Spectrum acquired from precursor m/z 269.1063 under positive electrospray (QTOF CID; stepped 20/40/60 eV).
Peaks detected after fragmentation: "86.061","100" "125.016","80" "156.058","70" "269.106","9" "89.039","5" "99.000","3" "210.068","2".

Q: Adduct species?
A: [M+H]+
Q: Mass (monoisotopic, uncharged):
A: 268.0979
Q: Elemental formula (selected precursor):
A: C13H18ClN2O2+
Q: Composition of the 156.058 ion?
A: C8H11ClN+
Q: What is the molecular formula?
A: C13H17ClN2O2
Q: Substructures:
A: amide; secondary amine; benzene ring; morpholine; aryl chloride
Q: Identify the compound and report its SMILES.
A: CN(Cc1ccccc1Cl)C(=O)C1COCCN1
